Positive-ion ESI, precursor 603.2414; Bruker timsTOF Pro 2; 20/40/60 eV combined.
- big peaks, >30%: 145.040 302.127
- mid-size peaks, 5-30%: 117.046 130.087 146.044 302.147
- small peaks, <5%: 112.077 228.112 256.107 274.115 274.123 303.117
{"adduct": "[2M+H]+", "formula": "C14H15N5O3", "fragments": "130.087 C6H12NO2+; 112.077 C6H10NO+", "smiles": "O=C(O)C1CCCN(C(=O)c2ccc(-n3cnnn3)cc2)C1"}
